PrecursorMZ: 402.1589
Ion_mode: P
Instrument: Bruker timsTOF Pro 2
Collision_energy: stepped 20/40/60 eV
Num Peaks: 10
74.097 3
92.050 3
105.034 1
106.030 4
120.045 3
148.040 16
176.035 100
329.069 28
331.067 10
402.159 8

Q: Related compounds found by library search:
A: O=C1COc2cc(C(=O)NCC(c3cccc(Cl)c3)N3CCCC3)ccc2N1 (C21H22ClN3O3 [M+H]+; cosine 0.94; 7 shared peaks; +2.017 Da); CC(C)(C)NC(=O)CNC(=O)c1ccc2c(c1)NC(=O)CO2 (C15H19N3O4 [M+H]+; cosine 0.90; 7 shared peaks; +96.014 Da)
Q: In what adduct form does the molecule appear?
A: [M+H]+
Q: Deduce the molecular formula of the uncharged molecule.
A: C21H24ClN3O3
Q: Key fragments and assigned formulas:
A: 329.069 C17H14ClN2O3+, 176.035 C9H6NO3+, 148.040 C8H6NO2+
Q: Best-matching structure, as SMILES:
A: CCN(CC)C(CNC(=O)c1ccc2c(c1)OCC(=O)N2)c1ccccc1Cl
